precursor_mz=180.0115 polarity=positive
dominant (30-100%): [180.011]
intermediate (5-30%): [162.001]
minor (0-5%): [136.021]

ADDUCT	[M+H]+
FORMULA	C8H5NO2S
NEUTRAL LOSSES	H2O (water) to 162.001
SMILES	O=C(O)c1cccc2cnsc12
NAME	Benzo[d]isothiazole-7-carboxylic acid
INSTRUMENT	Orbitrap ID-X
COLLISION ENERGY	NCE 20%
